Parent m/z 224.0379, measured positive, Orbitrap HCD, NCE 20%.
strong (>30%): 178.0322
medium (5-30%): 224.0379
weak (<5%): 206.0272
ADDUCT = [M+H]+
CANDIDATE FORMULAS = C8H3F2N5O (+0.3 ppm), C10H9NO3S (+1.4 ppm), C8H11F2NS2 (+2.4 ppm), C10H7ClFN3 (-2.8 ppm), C7H10FNO4S (-3.7 ppm); 6 CHNOPSFCl formulas within 5 ppm
FORMULA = C10H9NO3S
PRECURSOR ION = C10H10NO3S+
NEUTRAL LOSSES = CH2O2 (formic acid (or H2O + CO)) to 178.0322
RDBE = 7
SMILES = CC(C(=O)O)n1sc2ccccc2c1=O
